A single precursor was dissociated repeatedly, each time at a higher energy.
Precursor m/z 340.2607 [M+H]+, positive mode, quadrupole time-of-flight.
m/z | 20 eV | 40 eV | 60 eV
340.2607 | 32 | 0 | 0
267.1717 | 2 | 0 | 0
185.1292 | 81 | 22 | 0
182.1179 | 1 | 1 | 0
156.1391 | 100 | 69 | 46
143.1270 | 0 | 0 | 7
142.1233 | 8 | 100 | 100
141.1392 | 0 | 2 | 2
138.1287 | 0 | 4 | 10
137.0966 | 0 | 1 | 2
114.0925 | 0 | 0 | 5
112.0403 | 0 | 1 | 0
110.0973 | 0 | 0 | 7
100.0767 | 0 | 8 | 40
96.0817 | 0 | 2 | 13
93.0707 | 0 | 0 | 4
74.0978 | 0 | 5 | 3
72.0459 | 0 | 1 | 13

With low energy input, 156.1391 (C9H18NO+) is the prominent product ion; with high energy input, 142.1233 (C8H16NO+) is.
Annotate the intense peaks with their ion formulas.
185.1292 C9H17N2O2+, 156.1391 C9H18NO+, 142.1233 C8H16NO+, 138.1287 C9H16N+, 100.0767 C5H10NO+, 96.0817 C6H10N+, 72.0459 C3H6NO+
Best-fit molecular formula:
C18H33N3O3
Tentative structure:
C1CCCC2(CCCN(C(=O)NCCCC(=O)N(CC)CC)C2)O1
